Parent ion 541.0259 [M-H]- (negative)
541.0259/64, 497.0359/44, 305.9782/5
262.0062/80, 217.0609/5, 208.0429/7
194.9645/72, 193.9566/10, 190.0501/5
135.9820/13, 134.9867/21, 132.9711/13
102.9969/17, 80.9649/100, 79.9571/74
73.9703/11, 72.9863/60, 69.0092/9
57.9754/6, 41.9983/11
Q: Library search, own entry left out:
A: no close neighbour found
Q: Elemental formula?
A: C18H18N6O8S3
Q: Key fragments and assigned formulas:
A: 497.0359 C17H17N6O6S3-, 208.0429 C10H10NO2S-, 80.9649 HO3S-, 79.9571 O3S-, 41.9983 CNO-
Q: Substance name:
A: Cefonicid
Q: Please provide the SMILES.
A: O=C(O)C1=C(CSc2nnnn2CS(=O)(=O)O)CSC2C(NC(=O)C(O)c3ccccc3)C(=O)N12
Q: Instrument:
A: Orbitrap ID-X, MSn scans merged into one pseudo-MS2
Q: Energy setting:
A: stepped or merged NCE 20/30/40/60
